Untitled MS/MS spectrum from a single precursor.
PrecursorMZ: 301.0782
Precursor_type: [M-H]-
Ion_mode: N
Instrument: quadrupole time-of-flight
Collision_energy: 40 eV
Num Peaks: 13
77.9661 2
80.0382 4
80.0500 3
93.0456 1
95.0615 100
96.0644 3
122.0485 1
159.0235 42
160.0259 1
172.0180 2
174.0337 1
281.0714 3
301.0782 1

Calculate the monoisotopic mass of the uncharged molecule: 302.0849
What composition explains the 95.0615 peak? C5H7N2-
Formula: C11H15FN4O3S
Which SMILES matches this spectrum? Cc1c(S(=O)(=O)Nc2cc(C(C)(C)F)on2)cnn1C
